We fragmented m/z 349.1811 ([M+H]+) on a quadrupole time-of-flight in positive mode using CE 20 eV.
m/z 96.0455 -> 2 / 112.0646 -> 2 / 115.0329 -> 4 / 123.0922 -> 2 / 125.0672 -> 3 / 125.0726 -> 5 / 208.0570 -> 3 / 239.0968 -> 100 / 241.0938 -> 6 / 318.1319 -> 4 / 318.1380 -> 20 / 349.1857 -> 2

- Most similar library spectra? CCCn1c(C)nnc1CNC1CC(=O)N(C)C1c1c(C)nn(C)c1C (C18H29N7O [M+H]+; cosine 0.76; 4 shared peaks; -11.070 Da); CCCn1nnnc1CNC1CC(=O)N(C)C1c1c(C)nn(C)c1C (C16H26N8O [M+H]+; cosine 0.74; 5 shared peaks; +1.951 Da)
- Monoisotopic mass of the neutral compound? 348.1732
- Candidate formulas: C16H24N6OS (+1.7 ppm), C13H22F6N4 (-3.0 ppm), C20H28O3S (-6.0 ppm), C18H33ClS2 (+7.5 ppm); 48 CHNOPSFCl formulas within 10 ppm
- What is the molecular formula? C16H24N6OS
- Assign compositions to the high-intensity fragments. 318.1380 C15H20N5OS+; 239.0968 C10H15N4OS+; 125.0726 C6H9N2O+
- What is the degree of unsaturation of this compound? 8
- Tentative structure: CCc1nnc(CNC2CC(=O)N(C)C2c2c(C)nn(C)c2C)s1
